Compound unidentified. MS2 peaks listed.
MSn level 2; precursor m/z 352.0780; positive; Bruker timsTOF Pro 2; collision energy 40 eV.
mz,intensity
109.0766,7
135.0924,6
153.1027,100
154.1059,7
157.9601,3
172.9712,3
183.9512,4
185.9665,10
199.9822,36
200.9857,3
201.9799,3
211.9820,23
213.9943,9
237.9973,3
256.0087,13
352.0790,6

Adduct [M+H]+ -> M = 352.0780 - 1.0073 = 351.0707 Da
Allowing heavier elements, C14H18BrN5O fits at +3.6 ppm (RDBE 8).
Sub-formulas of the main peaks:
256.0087 C9H11BrN3O+, loss of C5H8N2
237.9973 C9H9BrN3+, loss of C5H10N2O
211.9820 C7H7BrN3+, loss of C7H12N2O
199.9822 C6H7BrN3+, loss of C8H12N2O
185.9665 C5H5BrN3+, loss of C9H14N2O
183.9512 C5H3BrN3+, loss of C9H16N2O
153.1027 C8H13N2O+, loss of C6H6BrN3
135.0924 C8H11N2+, loss of C6H8BrN3O
109.0766 C6H9N2+, loss of C8H10BrN3O
Which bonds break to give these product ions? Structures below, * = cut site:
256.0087 *CC1CN(c2ncc(Br)cn2)CCO1
211.9820 *CCN(C*)c1ncc(Br)cn1
135.0924 *CC(*)Cn1nc(C)cc1C
109.0766 *Cn1nc(C)cc1C
Identified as Cc1cc(C)n(CC2CN(c3ncc(Br)cn3)CCO2)n1 (molecular formula C14H18BrN5O).
